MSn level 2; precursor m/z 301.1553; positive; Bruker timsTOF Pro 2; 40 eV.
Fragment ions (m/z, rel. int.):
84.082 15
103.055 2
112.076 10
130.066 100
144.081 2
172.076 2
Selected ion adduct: [M+H]+
Which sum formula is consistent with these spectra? C17H20N2O3
Deduced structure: CC1(C(=O)O)CCN(C(=O)CCc2c[nH]c3ccccc23)C1
